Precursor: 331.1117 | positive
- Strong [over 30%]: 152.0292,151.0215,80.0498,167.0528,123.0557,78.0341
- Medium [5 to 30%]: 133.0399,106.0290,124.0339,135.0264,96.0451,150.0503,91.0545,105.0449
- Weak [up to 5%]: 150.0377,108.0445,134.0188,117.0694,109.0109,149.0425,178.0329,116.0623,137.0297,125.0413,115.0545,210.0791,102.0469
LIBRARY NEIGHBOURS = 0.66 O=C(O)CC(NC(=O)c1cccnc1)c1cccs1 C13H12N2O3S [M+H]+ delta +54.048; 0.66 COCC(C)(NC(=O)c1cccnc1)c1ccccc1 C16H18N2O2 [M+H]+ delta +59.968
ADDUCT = [M+H]+
NEUTRAL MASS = 330.1038
CANDIDATE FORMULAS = C12H21F2O6P (+0.1 ppm), C17H18N2O3S (+1.8 ppm), C16H23ClO3S (-3.7 ppm); 74 CHNOPSFCl formulas within 10 ppm
FORMULA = C17H18N2O3S
SMILES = COC(=O)CC(NC(=O)c1cccnc1)c1ccc(SC)cc1
NAME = methyl 3-[4-(methylsulfanyl)phenyl]-3-[(pyridin-3-yl)formamido]propanoate
INSTRUMENT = Bruker timsTOF Pro 2
COLLISION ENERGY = 60 eV
CCS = 189.7
